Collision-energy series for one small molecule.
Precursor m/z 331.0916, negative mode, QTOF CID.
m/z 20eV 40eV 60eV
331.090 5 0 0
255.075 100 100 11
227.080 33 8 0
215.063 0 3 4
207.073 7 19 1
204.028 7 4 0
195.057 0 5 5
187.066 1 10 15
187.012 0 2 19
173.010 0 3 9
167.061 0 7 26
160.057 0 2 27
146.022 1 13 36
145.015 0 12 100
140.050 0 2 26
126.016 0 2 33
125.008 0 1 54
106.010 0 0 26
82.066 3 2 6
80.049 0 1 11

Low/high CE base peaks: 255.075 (C12H10F3N2O-) / 145.015 (C6H2F3N-).
Q: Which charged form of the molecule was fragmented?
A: [M-H]-
Q: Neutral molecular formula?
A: C14H15F3N2O4
Q: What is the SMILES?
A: COCC1(C(=O)O)CCCN1C(=O)c1ccc(C(F)(F)F)cn1
